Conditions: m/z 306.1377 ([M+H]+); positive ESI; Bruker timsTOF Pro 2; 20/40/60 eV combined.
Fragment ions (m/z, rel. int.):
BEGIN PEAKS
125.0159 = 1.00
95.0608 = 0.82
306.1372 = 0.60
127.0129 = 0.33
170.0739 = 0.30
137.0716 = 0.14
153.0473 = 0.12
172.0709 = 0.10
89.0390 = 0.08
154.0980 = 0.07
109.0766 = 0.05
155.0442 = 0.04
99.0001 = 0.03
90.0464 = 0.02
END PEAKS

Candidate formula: C16H20ClN3O
Top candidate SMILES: CC(Cc1ccccc1Cl)NC(=O)CCc1cnn(C)c1
Title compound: N-[1-(2-chlorophenyl)propan-2-yl]-3-(1-methyl-1H-pyrazol-4-yl)propanamide
